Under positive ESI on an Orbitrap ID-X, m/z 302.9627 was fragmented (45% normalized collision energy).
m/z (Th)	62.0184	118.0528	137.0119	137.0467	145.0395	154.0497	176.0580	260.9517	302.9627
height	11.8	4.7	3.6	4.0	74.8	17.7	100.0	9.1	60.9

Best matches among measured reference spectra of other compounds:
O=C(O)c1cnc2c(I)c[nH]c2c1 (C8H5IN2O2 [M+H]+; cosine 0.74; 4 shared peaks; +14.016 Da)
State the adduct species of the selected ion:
[M+H]+
Identify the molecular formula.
C9H7IN2O2
State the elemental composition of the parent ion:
C9H8IN2O2+
Assigned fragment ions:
260.9517 C7H6IN2O+; 176.0580 C9H8N2O2+; 145.0395 C8H5N2O+
Structural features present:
ester, methoxy, pyridine, imidazole
Any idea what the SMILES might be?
COC(=O)c1ccc2ncc(I)n2c1
